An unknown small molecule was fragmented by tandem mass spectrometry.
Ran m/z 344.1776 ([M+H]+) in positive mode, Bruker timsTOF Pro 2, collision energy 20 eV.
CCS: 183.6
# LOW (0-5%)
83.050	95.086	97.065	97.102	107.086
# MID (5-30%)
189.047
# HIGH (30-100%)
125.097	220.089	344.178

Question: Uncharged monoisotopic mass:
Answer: 343.1696
Question: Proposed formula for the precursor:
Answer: C19H23FN3O2+
Question: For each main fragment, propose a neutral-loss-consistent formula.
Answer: 220.089 C11H11FN3O+, 189.047 C10H6FN2O+, 125.097 C8H13O+, 97.065 C6H9O+
Question: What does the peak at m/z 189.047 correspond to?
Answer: C10H6FN2O+
Question: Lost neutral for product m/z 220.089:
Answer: C8H12O
Question: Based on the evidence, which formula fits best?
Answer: C19H22FN3O2
Question: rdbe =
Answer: 10
Question: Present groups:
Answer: amide; benzene ring; pyrazole; aryl fluoride
Question: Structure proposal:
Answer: CN(C(=O)c1ccn(-c2ccc(F)cc2)n1)C1C2CCOC2C1(C)C
